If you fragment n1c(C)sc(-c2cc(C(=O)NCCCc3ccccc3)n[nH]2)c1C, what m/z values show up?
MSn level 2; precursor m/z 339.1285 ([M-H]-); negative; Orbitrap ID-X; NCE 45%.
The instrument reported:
40.019:95 65.014:357 95.991:55 110.006:48 137.017:999 178.044:253 339.127:41
